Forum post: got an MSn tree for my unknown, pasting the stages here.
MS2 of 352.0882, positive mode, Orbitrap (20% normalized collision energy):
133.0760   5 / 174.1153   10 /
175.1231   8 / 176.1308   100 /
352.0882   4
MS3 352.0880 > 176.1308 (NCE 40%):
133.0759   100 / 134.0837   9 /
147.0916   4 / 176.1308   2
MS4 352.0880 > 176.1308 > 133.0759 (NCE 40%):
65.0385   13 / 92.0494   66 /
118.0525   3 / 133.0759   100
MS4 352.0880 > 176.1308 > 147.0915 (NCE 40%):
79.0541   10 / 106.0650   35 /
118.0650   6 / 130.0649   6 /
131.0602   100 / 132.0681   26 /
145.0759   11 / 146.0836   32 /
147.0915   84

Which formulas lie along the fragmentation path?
C16H19ClN3O2S+ -(C5H3ClNO2S)-> C11H16N2+ -(C3H7)-> C8H9N2+
C16H19ClN3O2S+ -(C5H3ClNO2S)-> C11H16N2+ -(C2H5)-> C9H11N2+
{"adduct": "[M+H]+", "formula": "C16H18ClN3O2S", "smiles": "CC1CN(C)c2ccccc2N(S(=O)(=O)c2cncc(Cl)c2)C1"}
